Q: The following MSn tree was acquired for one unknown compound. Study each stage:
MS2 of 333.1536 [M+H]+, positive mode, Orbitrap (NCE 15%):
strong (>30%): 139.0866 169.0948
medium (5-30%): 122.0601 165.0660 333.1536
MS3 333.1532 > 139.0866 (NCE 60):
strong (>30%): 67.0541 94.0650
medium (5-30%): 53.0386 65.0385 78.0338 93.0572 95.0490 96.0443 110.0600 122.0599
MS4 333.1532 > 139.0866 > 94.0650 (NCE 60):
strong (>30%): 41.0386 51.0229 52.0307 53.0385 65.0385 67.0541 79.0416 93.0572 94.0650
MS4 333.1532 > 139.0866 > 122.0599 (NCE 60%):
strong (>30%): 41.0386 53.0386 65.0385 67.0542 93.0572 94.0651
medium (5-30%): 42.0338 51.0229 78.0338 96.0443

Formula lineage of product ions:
C14H20F3N4O2+ -(C7H9F3N2O)-> C7H11N2O+ -(CH3NO)-> C6H8N+
C14H20F3N4O2+ -(C7H9F3N2O)-> C7H11N2O+ -(H3N)-> C7H8NO+
Formula: C14H19F3N4O2
Q: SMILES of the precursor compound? C1CN(CC(F)(F)F)CC1NC(=O)NCc1cc(C)c[nH]c1=O
